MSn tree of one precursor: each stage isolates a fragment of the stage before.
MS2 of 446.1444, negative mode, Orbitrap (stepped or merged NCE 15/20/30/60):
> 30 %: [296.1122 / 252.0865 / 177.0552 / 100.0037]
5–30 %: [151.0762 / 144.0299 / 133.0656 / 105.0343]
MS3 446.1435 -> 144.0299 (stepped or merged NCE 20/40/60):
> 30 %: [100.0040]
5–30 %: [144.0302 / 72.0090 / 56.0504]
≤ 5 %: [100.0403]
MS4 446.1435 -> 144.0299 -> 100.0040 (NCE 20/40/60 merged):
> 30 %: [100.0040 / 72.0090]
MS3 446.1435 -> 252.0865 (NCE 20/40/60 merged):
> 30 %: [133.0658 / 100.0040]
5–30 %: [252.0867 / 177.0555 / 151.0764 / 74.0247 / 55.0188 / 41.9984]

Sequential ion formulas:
C22H24NO9- -(C17H18O5)-> C5H6NO4- -(C2H4O)-> C3H2NO3-
C22H24NO9- -(C10H10O4)-> C12H14NO5-
1. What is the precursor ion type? [M-H]-
2. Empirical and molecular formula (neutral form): C22H25NO9
3. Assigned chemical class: Phenylpropanoids and polyketides / Depsides and depsidones
4. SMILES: Cc1cc(OC(=O)c2c(C)c(C)c(O)c(C)c2O)cc(O)c1C(=O)NC(C(=O)O)C(C)O
